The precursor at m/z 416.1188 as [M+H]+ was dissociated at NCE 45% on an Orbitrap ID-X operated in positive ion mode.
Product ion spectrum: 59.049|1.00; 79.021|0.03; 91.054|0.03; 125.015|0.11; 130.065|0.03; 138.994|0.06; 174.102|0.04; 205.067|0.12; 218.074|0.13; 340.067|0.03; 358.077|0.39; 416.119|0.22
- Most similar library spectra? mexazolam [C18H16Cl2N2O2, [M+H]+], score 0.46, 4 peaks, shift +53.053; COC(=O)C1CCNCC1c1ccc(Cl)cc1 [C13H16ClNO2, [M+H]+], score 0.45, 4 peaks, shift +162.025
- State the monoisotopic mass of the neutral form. 415.1121
- Candidate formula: C21H22ClN3O2S
- Major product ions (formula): 358.077 C18H17ClN3OS+, 218.074 C11H12N3S+, 205.067 C10H11N3S+, 174.102 C10H12N3+, 138.994 C7H4ClO+, 125.015 C7H6Cl+, 59.049 C3H7O+
- Fingerprint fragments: 125.015 = chlorobenzyl; 91.054 = benzyl/tropylium
- Report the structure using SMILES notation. COCCn1c(CCc2ccccc2)nnc1SCC(=O)c1ccc(Cl)cc1
